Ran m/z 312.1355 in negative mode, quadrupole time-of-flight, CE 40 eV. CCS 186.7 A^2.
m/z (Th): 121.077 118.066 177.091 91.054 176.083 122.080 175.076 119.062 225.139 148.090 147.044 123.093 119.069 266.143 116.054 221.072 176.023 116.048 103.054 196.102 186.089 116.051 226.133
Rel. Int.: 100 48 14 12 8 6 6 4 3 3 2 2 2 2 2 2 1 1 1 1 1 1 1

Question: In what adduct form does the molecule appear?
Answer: [M-H]-
Question: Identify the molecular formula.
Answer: C17H19N3O3
Question: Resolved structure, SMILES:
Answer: CCc1nnc(C)cc1C(=O)NC(Cc1ccccc1)C(=O)O
Question: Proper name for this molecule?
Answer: (2R)-2-[(3-ethyl-6-methylpyridazin-4-yl)formamido]-3-phenylpropanoic acid
